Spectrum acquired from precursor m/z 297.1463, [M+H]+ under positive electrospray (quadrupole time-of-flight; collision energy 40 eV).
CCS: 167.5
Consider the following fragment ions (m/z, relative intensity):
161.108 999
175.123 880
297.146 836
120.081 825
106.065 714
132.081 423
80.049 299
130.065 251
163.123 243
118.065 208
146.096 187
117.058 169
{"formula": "C15H16N6O", "groups": "amide, nitrile, pyridine, piperidine", "smiles": "N#Cc1ncn(CC(=O)N2CCC(c3ccncc3)CC2)n1"}
